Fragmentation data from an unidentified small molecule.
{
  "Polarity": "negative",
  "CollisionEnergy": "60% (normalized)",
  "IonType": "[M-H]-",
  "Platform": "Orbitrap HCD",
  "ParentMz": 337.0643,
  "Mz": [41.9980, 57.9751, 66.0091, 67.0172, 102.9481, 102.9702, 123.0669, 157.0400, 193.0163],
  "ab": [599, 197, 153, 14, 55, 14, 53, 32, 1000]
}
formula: C13H15ClN6OS
smiles: CCCn1nnc(NC(=S)NC(=O)c2ccc(C)cc2Cl)n1
name: 2-chloro-4-methyl-N-[(2-propyl-2H-tetrazol-5-yl)carbamothioyl]benzamide
